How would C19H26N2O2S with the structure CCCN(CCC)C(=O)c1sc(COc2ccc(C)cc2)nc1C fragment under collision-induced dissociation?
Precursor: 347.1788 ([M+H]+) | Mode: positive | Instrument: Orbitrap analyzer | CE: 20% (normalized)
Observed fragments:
mz:
86.0962, 100.1119, 112.0214, 126.0911, 154.0682, 211.1262, 239.1210, 240.1287, 246.0579, 261.0436, 262.0462, 347.1782
Relative intensity:
6, 36, 18, 5, 6, 14, 100, 33, 16, 4, 7, 66
ion:
C5H12N+, C6H14N+, C5H6NS+, C7H12NO+, -, C11H19N2S+, C12H19N2OS+, C12H20N2OS+, C13H12NO2S+, -, -, C19H27N2O2S+
